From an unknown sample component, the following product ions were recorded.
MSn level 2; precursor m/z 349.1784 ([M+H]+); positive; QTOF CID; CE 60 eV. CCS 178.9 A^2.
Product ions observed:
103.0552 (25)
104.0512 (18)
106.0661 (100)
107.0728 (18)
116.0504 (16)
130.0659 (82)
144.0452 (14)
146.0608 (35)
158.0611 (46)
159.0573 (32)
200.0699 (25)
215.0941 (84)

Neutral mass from [M+H]+: 349.1784 - 1.0073 = 348.1711 Da.
Neutral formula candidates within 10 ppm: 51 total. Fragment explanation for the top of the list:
C16H21FN6O2 +0.3 ppm, 100%
C17H25N4O2P -1.1 ppm, 100%
C19H20N6O +3.6 ppm, 100%
Tie-break: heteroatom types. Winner C19H20N6O (+3.6 ppm, RDBE 13); runner-up C16H21FN6O2 needs more element kinds.
MS2 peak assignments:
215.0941 C11H11N4O+, loss of C8H10N2
200.0699 C10H8N4O+, loss of C9H13N2
116.0504 C8H6N+, loss of C11H15N5O
106.0661 C7H8N+, loss of C12H13N5O
104.0512 C7H6N+, loss of C12H15N5O
Fragments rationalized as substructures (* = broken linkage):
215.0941 *c1nnc2n(C)c(=O)c3cc(C)ccc3n12
106.0661 *C(C)c1cccnc1
104.0512 *C(C)c1cccnc1
Everything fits Cc1ccc2c(c1)c(=O)n(C)c1nnc(CNC(C)c3cccnc3)n21, a C19H20N6O molecule.
A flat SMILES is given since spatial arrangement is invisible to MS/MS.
